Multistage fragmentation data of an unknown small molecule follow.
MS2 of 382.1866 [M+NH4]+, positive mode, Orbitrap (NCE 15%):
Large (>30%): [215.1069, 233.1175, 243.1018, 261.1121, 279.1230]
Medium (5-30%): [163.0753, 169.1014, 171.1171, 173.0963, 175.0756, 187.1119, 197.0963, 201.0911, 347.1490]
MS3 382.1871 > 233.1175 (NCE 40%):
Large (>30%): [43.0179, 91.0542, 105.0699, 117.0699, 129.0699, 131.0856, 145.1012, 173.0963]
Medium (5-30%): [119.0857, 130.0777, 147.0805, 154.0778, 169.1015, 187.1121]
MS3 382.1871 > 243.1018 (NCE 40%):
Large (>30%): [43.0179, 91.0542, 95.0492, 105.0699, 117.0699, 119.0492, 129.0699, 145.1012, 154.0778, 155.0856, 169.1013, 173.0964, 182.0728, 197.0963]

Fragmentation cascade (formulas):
C19H28NO7+ -(C5H11NO4)-> C14H17O3+
C19H28NO7+ -(C4H13NO4)-> C15H15O3+
- Composition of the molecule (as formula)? C19H24O7
- Can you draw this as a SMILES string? C1(C)(O)CC(OC(=O)C(=C)C)C2C(=C)C(=O)OC2C=C(C)C(O)CC1=O
